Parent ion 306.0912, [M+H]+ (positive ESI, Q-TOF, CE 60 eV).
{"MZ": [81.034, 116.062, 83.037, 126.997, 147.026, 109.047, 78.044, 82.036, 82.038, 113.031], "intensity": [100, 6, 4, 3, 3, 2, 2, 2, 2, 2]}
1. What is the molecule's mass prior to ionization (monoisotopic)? 305.0834
2. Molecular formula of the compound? C14H15N3O3S
3. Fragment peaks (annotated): 83.037 C4H5NO+, 81.034 C5H5O+
4. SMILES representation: N(Cc1ccco1)(C(=O)c1csc(NC(C)=O)n1)C1CC1
